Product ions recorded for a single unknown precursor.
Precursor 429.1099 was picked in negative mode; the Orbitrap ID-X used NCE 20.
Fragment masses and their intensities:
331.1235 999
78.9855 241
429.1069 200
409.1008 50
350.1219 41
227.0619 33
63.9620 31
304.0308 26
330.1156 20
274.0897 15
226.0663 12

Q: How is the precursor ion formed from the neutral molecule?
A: [M-H]-
Q: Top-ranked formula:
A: C22H20F2N2O3S
Q: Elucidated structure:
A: Cc1ccccc1CN(c1ccc(C(=O)Nc2ccc(F)cc2F)cc1)S(C)(=O)=O
Q: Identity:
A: N-(2,4-difluorophenyl)-4-[(2-methylbenzyl)(methylsulfonyl)amino]benzamide
